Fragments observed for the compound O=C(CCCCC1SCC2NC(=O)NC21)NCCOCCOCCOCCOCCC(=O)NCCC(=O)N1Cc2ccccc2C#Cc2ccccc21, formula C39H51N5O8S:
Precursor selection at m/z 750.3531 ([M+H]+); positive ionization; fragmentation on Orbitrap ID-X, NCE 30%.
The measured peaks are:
strong (>30%): 270.1276
medium (5-30%): 126.0547 206.0966 227.0851 260.1072
weak (<5%): 73.0281 99.0438 324.1376 420.2181
